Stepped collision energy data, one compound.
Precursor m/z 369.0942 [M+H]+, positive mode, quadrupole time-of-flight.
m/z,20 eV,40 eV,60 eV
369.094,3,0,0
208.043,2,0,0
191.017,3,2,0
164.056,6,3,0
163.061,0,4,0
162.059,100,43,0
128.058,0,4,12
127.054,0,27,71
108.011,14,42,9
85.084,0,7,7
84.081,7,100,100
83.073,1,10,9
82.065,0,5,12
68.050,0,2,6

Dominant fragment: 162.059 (C6H12NO2S+) at low energy, 84.081 (C5H10N+) at high energy.
1. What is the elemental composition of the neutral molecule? C16H20N2O4S2
2. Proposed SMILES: CS(=O)(=O)N1CCC(NS(=O)(=O)c2ccc3ccccc3c2)CC1
